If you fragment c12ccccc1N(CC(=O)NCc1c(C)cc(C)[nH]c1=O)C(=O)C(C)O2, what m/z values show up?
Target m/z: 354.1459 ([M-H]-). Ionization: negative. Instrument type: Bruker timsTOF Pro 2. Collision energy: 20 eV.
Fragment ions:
354.1468 (36, C19H20N3O4-), 219.0777 (100, C11H11N2O3-), 201.0668 (11, C11H9N2O2-), 191.0828 (15, C10H11N2O2-), 148.0413 (9, C8H6NO2-), 134.0614 (3, C8H8NO-), 122.0615 (4, C7H8NO-)
Collision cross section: 179.2
